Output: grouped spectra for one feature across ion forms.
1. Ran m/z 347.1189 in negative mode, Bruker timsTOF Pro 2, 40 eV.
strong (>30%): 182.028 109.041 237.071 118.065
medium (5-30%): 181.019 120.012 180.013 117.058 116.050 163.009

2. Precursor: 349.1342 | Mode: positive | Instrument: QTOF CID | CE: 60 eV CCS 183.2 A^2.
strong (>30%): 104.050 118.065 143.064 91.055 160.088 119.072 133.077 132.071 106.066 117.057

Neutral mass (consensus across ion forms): 348.1262 from 347.1189 as [M-H]-, 348.1269 from 349.1342 as [M+H]+
FORMULA: C16H20N4O3S
FRAGMENTS: from the [M+H]+ precursor, 160.088 C9H10N3+; 143.064 C6H11N2S+; 118.065 C8H8N+; 104.050 C7H6N+; 91.055 C7H7+
SMILES: Cc1c(NCc2noc(C3CC3)n2)cccc1S(=O)(=O)NC1CC1
